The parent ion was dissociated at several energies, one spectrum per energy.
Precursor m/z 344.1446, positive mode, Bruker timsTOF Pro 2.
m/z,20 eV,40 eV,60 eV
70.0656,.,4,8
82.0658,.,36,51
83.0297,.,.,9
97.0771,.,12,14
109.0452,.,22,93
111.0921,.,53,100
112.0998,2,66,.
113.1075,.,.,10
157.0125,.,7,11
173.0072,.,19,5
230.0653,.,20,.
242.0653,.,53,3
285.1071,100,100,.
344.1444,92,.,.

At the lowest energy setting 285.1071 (C13H18FN2O2S+) is the base peak; at the highest, 111.0921 (C6H11N2+) is.
ADDUCT: [M+H]+
FORMULA: C15H22FN3O3S
SMILES: O=S(=O)(c1cc(C)cc(F)c1)N1CCCN(CC(=O)NC)CC1
